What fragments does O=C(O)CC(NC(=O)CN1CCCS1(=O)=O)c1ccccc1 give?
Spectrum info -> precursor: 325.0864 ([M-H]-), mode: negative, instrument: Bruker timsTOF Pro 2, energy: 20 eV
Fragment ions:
325.0864 999 C14H17N2O5S-
261.1242 349 C14H17N2O3-
177.0343 328
259.1085 303 C14H15N2O3-
164.0710 103 C9H10NO2-
113.0717 22 C5H9N2O-
CCS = 184.4
